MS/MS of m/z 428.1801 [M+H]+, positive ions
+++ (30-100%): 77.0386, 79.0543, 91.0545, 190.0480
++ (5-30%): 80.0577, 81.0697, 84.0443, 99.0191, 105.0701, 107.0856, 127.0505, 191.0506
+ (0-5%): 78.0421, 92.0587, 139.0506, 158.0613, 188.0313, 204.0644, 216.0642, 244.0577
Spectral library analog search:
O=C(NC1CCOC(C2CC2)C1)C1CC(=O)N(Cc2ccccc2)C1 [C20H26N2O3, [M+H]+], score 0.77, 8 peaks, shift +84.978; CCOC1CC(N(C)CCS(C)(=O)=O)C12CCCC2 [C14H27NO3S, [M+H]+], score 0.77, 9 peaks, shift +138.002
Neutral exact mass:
427.1719
Candidate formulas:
C20H24F3N3O4 (+2.2 ppm), C12H28F3N5O6S (+3.7 ppm), C18H32F2NO4PS (-6.9 ppm); 149 CHNOPSFCl formulas within 10 ppm
Formula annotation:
C20H24F3N3O4
Compound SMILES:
O=C(NCC1CCC2(CCC2)O1)NC1CCN(c2cccc(OC(F)(F)F)c2)C1=O
Name:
3-({5-oxaspiro[3.4]octan-6-yl}methyl)-1-{2-oxo-1-[3-(trifluoromethoxy)phenyl]pyrrolidin-3-yl}urea
Instrument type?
Bruker timsTOF Pro 2
Which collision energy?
60 eV
CCS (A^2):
191.0
